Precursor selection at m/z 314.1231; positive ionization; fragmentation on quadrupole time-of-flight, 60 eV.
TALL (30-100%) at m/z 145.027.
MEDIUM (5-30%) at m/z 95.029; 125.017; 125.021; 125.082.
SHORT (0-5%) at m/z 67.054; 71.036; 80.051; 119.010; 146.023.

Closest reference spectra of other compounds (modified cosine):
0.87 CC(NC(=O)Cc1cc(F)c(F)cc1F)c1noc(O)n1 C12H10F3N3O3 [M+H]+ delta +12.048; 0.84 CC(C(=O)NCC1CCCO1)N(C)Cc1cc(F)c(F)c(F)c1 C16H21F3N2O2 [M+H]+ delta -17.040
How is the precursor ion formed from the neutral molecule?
[M+H]+
Formulas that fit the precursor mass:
C12H21F2NO4S (-0.4 ppm), C13H14F3N5O (+2.5 ppm), C11H20FNO8 (-4.7 ppm); 36 CHNOPSFCl formulas within 10 ppm
Which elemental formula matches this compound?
C13H14F3N5O
Annotated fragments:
145.027 C7H4F3+, 125.082 C5H9N4+, 95.029 C6H4F+
Compute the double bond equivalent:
8
Translate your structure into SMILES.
CCCC(NC(=O)Cc1cc(F)c(F)cc1F)c1nnn[nH]1
